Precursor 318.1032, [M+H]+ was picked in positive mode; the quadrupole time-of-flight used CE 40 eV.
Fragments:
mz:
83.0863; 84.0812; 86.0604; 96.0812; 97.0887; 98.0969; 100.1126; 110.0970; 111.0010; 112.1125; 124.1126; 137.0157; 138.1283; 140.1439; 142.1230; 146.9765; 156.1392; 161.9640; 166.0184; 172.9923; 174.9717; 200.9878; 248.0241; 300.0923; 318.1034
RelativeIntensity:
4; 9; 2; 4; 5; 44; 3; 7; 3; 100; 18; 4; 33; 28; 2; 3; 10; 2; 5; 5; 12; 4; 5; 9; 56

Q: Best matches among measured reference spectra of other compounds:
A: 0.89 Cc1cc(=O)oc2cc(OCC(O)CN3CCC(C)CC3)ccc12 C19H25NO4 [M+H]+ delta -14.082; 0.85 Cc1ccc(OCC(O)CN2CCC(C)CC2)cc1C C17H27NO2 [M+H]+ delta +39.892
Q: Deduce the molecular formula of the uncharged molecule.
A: C15H21Cl2NO2
Q: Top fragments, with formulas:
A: 300.0923 C15H20Cl2NO+; 174.9717 C7H5Cl2O+; 156.1392 C9H18NO+; 140.1439 C9H18N+; 138.1283 C9H16N+; 124.1126 C8H14N+; 112.1125 C7H14N+; 98.0969 C6H12N+
Q: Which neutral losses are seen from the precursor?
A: H2O (water) to 300.0923
Q: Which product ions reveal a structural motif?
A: 84.0812 = tetrahydropyridinium (piperidine type)
Q: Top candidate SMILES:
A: CC1CCCCN1CC(O)COc1cc(Cl)ccc1Cl
